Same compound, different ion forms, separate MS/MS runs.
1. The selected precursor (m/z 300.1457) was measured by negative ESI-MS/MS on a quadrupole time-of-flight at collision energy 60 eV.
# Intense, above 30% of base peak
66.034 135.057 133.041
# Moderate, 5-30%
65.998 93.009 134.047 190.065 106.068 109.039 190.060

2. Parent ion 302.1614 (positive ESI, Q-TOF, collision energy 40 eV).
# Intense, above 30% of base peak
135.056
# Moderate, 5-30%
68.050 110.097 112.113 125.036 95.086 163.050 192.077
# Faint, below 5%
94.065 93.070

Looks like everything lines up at 301.1530 from 300.1457 as [M-H]-; 301.1541 from 302.1614 as [M+H]+ neutral.
Formula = C15H19N5O2
Fragments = from the [M-H]- precursor, 135.057 C7H7N2O-; 133.041 C7H5N2O-; 109.039 C5H5N2O-; 93.009 C4HN2O-; 66.034 C4H4N-
Smiles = CC1(C2CCN(C(=O)c3cc(=O)[nH]c(C4CC4)n3)CC2)N=N1
